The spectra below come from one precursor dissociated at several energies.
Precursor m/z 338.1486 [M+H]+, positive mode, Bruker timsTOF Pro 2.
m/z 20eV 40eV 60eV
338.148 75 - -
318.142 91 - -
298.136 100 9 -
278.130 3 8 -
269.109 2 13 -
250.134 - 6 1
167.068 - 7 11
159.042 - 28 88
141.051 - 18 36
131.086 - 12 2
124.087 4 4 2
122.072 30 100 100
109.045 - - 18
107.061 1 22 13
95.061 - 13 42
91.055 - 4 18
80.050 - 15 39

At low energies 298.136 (C17H17FN3O+) dominates the spectrum; 122.072 (C6H8N3+) does so at high energies.
- Which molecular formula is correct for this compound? C17H18F3N3O
- Putative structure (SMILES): CC(Cc1cccc(C(F)(F)F)c1)C(=O)N1CCc2[nH]ncc2C1
